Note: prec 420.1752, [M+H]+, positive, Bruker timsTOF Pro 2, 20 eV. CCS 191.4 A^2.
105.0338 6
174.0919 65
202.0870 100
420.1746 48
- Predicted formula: C24H25N3O2S
- Formula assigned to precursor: C24H26N3O2S+
- List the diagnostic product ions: 105.0338 = benzoyl
- Structure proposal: c1ccccc1C(=O)N1CCCC1C(=O)NCCc1ccc(-c2csc(C)n2)cc1
